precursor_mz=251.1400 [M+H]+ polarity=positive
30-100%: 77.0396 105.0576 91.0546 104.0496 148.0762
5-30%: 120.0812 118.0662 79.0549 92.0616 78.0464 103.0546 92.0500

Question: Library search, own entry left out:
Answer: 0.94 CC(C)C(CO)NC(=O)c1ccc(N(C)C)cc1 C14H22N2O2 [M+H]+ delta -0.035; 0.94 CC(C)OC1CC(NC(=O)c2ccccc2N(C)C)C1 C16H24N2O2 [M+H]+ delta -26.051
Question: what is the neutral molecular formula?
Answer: C13H18N2O3
Question: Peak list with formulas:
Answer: 105.0576 C7H7N+; 91.0546 C7H7+; 77.0396 C6H5+
Question: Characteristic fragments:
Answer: 77.0396 = phenyl
Question: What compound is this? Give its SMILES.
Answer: CN(C)c1ccc(C(=O)N2CC(O)(CO)C2)cc1
Question: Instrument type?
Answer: Bruker timsTOF Pro 2
Question: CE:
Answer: 60 eV
